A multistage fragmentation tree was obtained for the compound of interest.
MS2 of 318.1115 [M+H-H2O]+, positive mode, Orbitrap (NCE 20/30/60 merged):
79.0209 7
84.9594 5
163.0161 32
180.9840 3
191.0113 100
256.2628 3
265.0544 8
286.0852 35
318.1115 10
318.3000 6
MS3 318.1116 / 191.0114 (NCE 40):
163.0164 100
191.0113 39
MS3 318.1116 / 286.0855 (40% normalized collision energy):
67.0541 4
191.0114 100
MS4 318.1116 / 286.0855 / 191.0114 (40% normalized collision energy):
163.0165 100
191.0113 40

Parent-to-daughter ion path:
C15H16F4NO2+, minus C7H13NO gives C8H3F4O+
C15H16F4NO2+, minus CH4O gives C14H12F4NO+, minus C6H9N gives C8H3F4O+
{"formula": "C15H17F4NO3", "smiles": "COCC1(O)CCN(C(=O)c2cc(C(F)(F)F)ccc2F)CC1"}
